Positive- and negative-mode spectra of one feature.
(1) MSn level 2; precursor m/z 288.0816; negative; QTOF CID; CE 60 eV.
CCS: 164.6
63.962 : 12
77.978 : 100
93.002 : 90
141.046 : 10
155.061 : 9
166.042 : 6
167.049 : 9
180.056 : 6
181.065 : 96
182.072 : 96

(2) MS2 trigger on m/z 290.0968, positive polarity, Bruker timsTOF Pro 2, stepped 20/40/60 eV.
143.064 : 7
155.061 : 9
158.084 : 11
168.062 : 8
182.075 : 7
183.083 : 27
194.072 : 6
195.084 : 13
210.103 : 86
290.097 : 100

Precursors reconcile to 289.0889 from 288.0816 as [M-H]-, 289.0895 from 290.0968 as [M+H]+.
Question: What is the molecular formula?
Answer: C14H15N3O2S
Question: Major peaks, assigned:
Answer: from the [M-H]- precursor, 182.072 C11H8N3-; 155.061 C10H7N2-; 93.002 C2H5O2S-; 77.978 CH2O2S-; 63.962 O2S-
Question: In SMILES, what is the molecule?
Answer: Cc1cccc2c(NCCS(C)(=O)=O)c(C#N)cnc12
Question: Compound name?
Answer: 4-[(2-methanesulfonylethyl)amino]-8-methylquinoline-3-carbonitrile
